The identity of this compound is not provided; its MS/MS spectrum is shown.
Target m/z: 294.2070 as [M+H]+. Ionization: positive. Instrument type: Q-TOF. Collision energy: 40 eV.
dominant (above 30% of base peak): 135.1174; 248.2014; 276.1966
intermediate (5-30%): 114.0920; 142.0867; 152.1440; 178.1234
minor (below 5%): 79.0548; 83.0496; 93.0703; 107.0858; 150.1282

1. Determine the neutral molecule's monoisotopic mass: 293.1991
2. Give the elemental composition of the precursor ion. C17H28NO3+
3. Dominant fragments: 276.1966 C17H26NO2+, 248.2014 C16H26NO+, 135.1174 C10H15+
4. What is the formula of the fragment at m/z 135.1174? C10H15+
5. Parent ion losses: H2O (water) to 276.1966, CH2O2 (formic acid (or H2O + CO)) to 248.2014
6. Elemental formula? C17H27NO3
7. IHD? 5
8. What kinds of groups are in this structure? carboxylic acid; amide
9. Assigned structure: CC(C)(CC(=O)O)CC(=O)N1CC2CC3CC(C2)CC1C3
